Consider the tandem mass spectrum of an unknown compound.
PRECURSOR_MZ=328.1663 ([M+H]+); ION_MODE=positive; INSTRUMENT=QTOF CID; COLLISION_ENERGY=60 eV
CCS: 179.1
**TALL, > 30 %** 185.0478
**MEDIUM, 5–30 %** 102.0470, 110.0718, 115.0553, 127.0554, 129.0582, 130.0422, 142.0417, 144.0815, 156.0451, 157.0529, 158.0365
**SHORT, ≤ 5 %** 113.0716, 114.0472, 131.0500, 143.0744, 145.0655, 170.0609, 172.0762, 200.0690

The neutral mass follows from [M+H]+ as 328.1663 - 1.0073 = 327.1590 Da.
Mass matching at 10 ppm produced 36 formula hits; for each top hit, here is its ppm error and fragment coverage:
C18H21N3O3 +2.2 ppm, 98%
C10H25N5O5S +4.2 ppm, 57%
C13H22ClN7O +4.9 ppm, 83%
C12H22N7O2P +5.4 ppm, 92%
C11H18FN9O2 +7.0 ppm, 94%
Looks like C18H21N3O3 is the answer: fragments fit, +2.2 ppm, RDBE 10.
Fragment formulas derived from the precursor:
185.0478 C11H7NO2+, loss of C7H15N2O
172.0762 C11H10NO+, loss of C7H12N2O2
170.0609 C11H8NO+, loss of C7H14N2O2
157.0529 C10H7NO+, loss of C8H15N2O2
156.0451 C10H6NO+, loss of C8H16N2O2
144.0815 C10H10N+, loss of C8H12N2O3
129.0582 C9H7N+, loss of C9H15N2O3
127.0554 C10H7+, loss of C8H15N3O3
113.0716 C5H9N2O+, loss of C13H13NO2
Portions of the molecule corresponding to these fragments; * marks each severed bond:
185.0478 *Oc1ccccc1-c1c[nH]cc1C(*)=O
172.0762 *c1c[nH]cc1-c1ccccc1OC
170.0609 *c1c[nH]cc1-c1ccccc1OC
157.0529 *Oc1ccccc1-c1c[nH]cc1*
Assigned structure COc1ccccc1-c1c[nH]cc1C(=O)N1CCN(C(C)=O)CC1; molecular formula C18H21N3O3.
